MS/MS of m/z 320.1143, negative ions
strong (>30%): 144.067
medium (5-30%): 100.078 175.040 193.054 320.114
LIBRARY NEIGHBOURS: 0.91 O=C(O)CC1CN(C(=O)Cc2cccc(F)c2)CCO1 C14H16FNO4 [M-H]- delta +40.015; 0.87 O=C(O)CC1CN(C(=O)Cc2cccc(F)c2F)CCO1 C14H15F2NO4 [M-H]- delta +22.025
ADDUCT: [M-H]-
NEUTRAL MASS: 321.1212
CANDIDATE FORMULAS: C16H19NO6 (+1.1 ppm), C17H23NOS2 (-1.7 ppm), C10H21F2NO8 (-6.1 ppm), C11H21Cl2N7 (-6.1 ppm); 46 CHNOPSFCl formulas within 10 ppm
FORMULA: C16H19NO6
GROUPS: carboxylic acid; amide; benzene ring; morpholine
SMILES: O=C(O)CC1CN(C(=O)Cc2ccc3c(c2)OCCO3)CCO1
INSTRUMENT: Bruker timsTOF Pro 2
COLLISION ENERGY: 20 eV
CCS: 182.2
